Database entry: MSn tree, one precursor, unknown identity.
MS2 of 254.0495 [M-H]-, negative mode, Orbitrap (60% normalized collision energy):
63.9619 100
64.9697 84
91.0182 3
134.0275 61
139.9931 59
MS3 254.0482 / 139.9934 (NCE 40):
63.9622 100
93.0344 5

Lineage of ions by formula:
C11H12NO4S-, minus C5H8NO2 gives C6H4O2S-
Formula: C11H13NO4S
Name: 4-(pyrrolidin-1-ylsulfonyl)benzoic acid
Smiles: O=C(O)c1ccc(S(=O)(=O)N2CCCC2)cc1
